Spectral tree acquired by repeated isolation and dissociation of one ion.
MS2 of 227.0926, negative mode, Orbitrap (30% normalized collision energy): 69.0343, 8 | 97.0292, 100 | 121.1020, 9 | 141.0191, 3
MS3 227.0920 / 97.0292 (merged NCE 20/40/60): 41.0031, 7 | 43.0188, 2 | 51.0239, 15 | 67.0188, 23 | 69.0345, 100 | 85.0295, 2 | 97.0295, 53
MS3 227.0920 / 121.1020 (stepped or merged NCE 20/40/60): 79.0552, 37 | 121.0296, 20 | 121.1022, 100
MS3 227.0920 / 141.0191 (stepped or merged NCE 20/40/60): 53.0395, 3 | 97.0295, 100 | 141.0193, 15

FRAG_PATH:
C11H15O5-, minus C6H10O3 gives C5H5O2-
C11H15O5-, minus C2H2O5 gives C9H13-
C11H15O5-, minus C5H10O gives C6H5O4-
What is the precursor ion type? [M-H]-
Formula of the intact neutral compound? C11H16O5
Can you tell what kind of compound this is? Dihydrofurans / Furanones
Top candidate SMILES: CCCCC(O)C1OC(=O)C(C)=C1C(=O)O
Name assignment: Aspertamarinoic acid
